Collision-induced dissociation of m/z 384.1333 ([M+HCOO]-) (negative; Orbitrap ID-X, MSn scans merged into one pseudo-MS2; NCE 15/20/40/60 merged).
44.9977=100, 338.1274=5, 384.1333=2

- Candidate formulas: C9H21F4N5O2S (-0.3 ppm), C16H22ClN3O3 (+0.4 ppm), C11H19F2N5O5 (-1.0 ppm); 24 CHNOPSFCl formulas within 5 ppm
- Empirical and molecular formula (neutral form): C16H22ClN3O3
- Write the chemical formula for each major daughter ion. 338.1274 C16H21ClN3O3-
- Candidate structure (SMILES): CCC(CO)NC(=O)NC1CCCN(c2ccccc2Cl)C1=O
